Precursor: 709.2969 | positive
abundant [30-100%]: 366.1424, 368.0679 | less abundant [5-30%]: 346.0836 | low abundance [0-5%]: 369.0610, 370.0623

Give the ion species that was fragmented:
[2M+Na]+
Top-ranked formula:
C18H21N3O4
Instrument:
Bruker timsTOF Pro 2
CE:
20 eV
Collision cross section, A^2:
253.1
